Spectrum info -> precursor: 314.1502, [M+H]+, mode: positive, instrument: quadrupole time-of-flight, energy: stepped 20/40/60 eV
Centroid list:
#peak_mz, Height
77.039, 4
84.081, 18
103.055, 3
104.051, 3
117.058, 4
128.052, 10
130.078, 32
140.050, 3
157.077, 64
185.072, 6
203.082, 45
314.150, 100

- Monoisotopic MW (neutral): 313.1426
- Give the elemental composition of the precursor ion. C17H20N3O3+
- Fragment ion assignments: 203.082 C11H11N2O2+, 157.077 C10H9N2+, 84.081 C5H10N+
- How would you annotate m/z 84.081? C5H10N+
- Precursor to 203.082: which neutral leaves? C6H9NO
- Which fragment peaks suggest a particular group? 84.081 = tetrahydropyridinium (piperidine type), 77.039 = phenyl
- What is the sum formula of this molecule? C17H19N3O3
- Calc. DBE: 10
- What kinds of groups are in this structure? carboxylic acid, amide, benzene ring, piperidine, pyrazole
- In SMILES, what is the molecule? O=C(O)C1CCCCN1C(=O)Cc1cnn(-c2ccccc2)c1
